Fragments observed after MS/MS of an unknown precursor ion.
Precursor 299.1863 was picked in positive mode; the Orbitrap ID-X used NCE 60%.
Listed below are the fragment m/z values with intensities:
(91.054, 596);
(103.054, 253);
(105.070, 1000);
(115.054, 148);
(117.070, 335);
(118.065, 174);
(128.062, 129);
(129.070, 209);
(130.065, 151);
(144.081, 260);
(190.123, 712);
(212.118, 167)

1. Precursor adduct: [M+H]+
2. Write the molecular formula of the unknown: C17H22N4O
3. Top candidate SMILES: C(CN1CCOCC1)(Nc1cc(C)ncn1)c1ccccc1
